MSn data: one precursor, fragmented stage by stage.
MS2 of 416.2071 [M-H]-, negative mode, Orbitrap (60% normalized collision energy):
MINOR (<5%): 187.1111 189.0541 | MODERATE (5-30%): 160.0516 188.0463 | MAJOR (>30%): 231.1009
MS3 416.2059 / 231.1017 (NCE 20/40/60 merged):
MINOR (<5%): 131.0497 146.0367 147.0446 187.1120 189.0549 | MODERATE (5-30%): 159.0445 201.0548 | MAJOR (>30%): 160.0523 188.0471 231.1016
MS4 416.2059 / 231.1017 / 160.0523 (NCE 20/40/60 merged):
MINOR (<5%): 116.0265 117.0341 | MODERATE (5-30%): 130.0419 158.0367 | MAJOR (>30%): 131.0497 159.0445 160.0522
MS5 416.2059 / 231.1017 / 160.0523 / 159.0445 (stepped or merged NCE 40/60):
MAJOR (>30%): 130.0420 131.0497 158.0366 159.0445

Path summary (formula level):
C23H30NO6-, minus C9H15NO3 gives C14H15O3-, minus C4H7O gives C10H8O2-, minus H gives C10H7O2-
{"formula": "C23H31NO6", "class": "Organic acids and derivatives > Carboxylic acids and derivatives", "smiles": "CCCCc1cc(=O)oc2c(C)c(OC(C)C(=O)NC(CC(C)C)C(=O)O)ccc12", "name": "EiM07-16987"}
